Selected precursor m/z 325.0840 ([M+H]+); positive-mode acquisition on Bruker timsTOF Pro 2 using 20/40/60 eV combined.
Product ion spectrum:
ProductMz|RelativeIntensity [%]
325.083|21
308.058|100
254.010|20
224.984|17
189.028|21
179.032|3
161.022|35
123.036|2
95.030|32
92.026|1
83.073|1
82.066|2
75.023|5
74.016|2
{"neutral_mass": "324.0755", "precursor_ion": "C12H16F3N2O3S+", "neutral_losses": "H3N (ammonia) to 308.058", "formula": "C12H15F3N2O3S", "smiles": "NC1CCCN(S(=O)(=O)c2cccc(OC(F)(F)F)c2)C1", "name": "1-[3-(trifluoromethoxy)benzenesulfonyl]piperidin-3-amine"}
